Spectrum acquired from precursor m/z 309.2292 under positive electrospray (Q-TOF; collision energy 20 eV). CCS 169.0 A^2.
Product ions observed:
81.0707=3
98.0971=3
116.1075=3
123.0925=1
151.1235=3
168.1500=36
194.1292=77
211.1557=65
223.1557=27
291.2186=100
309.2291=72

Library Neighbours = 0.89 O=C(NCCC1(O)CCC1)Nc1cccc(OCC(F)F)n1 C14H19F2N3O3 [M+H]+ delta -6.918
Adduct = [M+H]+
Candidate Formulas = C13H29FN4O3 (-1.4 ppm), C16H28N4O2 (+2.3 ppm), C14H33N2O3P (-3.1 ppm), C13H32N4O2S (-8.7 ppm); 10 CHNOPSFCl formulas within 10 ppm
Formula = C16H28N4O2
Fragments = 291.2186 C16H27N4O+; 223.1557 C11H19N4O+; 211.1557 C10H19N4O+; 194.1292 C10H16N3O+; 168.1500 C9H18N3+; 116.1075 C6H14NO+
Smiles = Cc1nn(C)c(C)c1CCCNC(=O)NCCC1(O)CCC1
